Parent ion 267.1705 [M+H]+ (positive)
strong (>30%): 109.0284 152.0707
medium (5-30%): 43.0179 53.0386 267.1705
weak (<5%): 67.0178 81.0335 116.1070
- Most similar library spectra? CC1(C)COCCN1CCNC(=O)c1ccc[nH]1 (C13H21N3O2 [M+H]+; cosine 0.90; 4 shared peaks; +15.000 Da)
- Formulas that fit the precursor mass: C14H22N2O3 (+0.7 ppm), C7H22N8OS (-1.9 ppm), C11H23FN2O4 (-3.6 ppm), C9H23ClN6O (+3.9 ppm), C8H23N6O2P (+4.6 ppm); 6 CHNOPSFCl formulas within 5 ppm
- Suggest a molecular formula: C14H22N2O3
- Seeing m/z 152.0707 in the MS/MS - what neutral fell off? C6H13NO
- Proposed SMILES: Cc1occc1C(=O)NCCN1CCOC(C)(C)C1
- MS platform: Orbitrap ID-X, MSn scans merged into one pseudo-MS2
- CE: NCE 20/30/40/60 merged
